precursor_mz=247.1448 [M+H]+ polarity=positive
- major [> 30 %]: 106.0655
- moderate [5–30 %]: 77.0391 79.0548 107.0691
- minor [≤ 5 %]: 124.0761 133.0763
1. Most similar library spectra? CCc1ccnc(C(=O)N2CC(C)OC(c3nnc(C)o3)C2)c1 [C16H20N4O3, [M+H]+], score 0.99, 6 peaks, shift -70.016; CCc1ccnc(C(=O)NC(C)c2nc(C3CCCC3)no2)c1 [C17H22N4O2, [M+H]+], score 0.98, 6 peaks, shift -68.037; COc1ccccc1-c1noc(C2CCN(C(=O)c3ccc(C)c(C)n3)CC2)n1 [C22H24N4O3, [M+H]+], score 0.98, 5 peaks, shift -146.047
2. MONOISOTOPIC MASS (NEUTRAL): 246.1368
3. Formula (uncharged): C14H18N2O2
4. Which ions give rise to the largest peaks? 133.0763 C8H9N2+; 124.0761 C7H10NO+; 106.0655 C7H8N+; 79.0548 C6H7+; 77.0391 C6H5+
5. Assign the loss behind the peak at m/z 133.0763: C6H10O2
6. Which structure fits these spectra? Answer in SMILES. C=CC1OCCC1NC(=O)c1cc(CC)ccn1
7. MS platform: Bruker timsTOF Pro 2
8. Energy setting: 40 eV
9. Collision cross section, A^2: 161.8
